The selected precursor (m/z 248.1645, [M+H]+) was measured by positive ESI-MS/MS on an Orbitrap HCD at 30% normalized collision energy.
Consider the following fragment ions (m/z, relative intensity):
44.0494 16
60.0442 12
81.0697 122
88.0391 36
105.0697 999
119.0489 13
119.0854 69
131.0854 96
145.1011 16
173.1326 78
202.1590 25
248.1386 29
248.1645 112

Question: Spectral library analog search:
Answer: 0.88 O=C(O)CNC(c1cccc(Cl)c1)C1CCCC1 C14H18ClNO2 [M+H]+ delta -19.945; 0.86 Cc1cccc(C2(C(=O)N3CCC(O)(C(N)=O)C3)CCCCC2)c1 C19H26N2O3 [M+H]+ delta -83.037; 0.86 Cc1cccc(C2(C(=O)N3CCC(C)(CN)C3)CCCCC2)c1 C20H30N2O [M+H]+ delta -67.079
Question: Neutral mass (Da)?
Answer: 247.1572
Question: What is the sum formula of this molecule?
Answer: C15H21NO2
Question: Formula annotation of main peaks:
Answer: 173.1326 C13H17+, 131.0854 C10H11+, 119.0854 C9H11+, 105.0697 C8H9+, 88.0391 C3H6NO2+, 81.0697 C6H9+
Question: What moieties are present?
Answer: carboxylic acid, tertiary amine, benzene ring, piperidine
Question: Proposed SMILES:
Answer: Cc1ccc(C2C(C)CCCN2CC(=O)O)cc1
